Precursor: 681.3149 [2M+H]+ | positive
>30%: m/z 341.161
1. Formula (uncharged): C18H20N4O3
2. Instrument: Bruker timsTOF Pro 2
3. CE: 20 eV
4. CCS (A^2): 257.1
